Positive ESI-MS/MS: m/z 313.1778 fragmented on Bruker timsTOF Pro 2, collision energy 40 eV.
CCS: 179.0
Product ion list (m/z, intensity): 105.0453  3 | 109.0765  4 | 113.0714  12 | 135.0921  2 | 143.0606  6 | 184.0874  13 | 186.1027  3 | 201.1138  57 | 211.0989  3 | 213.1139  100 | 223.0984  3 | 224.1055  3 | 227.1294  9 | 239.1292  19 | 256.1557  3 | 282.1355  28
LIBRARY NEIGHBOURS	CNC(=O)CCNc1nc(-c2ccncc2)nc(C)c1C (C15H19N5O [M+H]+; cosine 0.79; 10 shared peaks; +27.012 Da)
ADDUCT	[M+H]+
FORMULA	C16H20N6O
FRAGMENTS	282.1355 C15H16N5O+, 239.1292 C14H15N4+, 213.1139 C12H13N4+, 201.1138 C11H13N4+, 184.0874 C11H10N3+
RDBE	10
NAME	1-{1-[5,6-dimethyl-2-(pyridin-4-yl)pyrimidin-4-yl]azetidin-3-yl}-3-methylurea
SMILES	CNC(=O)NC1CN(c2nc(-c3ccncc3)nc(C)c2C)C1
